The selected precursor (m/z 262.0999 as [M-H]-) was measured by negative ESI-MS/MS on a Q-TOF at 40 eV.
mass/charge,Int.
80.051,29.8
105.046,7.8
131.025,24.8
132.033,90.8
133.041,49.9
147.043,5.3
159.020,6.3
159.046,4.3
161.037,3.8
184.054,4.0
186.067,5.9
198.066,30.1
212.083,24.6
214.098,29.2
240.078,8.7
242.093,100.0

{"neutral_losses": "FH (hydrogen fluoride) to 242.093", "formula": "C13H14FN3O2", "smiles": "CC1(F)CCN(C(=O)c2cc(-c3ccoc3)n[nH]2)C1"}
